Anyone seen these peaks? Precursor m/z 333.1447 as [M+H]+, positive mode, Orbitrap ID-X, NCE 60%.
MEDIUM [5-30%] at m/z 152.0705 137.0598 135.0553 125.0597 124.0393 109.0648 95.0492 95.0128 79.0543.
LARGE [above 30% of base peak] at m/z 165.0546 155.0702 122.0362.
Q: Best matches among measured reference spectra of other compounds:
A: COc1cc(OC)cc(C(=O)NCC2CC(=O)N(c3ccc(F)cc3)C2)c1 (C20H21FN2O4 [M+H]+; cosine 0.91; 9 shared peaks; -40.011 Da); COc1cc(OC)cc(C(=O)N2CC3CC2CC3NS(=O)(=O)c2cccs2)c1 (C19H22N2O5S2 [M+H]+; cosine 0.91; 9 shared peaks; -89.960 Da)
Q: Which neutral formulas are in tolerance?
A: C17H20N2O5 (+0.6 ppm), C13H27F2O3PS (-3.7 ppm), C14H27ClF2O2S (-4.3 ppm); 31 CHNOPSFCl formulas within 5 ppm
Q: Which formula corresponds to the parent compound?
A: C17H20N2O5
Q: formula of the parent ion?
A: C17H21N2O5+
Q: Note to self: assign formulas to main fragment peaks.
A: 165.0546 C9H9O3+; 137.0598 C8H9O2+; 125.0597 C7H9O2+; 124.0393 C6H6NO2+; 122.0362 C7H6O2+; 109.0648 C7H9O+; 95.0492 C6H7O+; 95.0128 C5H3O2+
Q: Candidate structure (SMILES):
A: c1(C(=O)NCCCNC(=O)c2ccco2)cc(OC)cc(OC)c1
